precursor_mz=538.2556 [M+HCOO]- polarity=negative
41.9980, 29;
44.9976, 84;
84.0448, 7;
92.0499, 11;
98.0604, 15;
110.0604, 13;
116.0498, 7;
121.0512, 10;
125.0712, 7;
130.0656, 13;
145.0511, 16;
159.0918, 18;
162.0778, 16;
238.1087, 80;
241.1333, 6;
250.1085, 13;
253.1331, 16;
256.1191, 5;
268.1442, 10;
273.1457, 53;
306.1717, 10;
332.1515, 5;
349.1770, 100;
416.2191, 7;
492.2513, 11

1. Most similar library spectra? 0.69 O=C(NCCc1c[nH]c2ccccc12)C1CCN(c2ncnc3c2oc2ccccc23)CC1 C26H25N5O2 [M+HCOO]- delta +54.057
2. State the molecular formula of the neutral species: C29H31N7O
3. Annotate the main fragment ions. 349.1770 C19H21N6O-, 273.1457 C13H17N6O-, 238.1087 C13H12N5-, 159.0918 C10H11N2-, 41.9980 CNO-
4. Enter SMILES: Cc1nnc(N2CCC(C(=O)NCCc3c[nH]c4ccccc34)CC2)c2nn(-c3ccccc3)c(C)c12
5. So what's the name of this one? 1-{3,4-DIMETHYL-2-PHENYL-2H-PYRAZOLO[3,4-D]PYRIDAZIN-7-YL}-N-[2-(1H-INDOL-3-YL)ETHYL]PIPERIDINE-4-CARBOXAMIDE
6. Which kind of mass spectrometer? Orbitrap ID-X
7. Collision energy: 60% (normalized)
